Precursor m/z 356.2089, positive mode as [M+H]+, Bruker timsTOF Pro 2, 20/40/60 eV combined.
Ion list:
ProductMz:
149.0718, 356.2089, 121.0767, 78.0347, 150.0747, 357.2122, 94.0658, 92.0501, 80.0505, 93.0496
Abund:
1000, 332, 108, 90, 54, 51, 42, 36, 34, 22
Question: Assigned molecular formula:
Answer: C19H25N5O2
Question: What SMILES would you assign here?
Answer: CCc1nnc(C23CCCC2CN(C(=O)c2cccnc2N(C)C)C3)o1
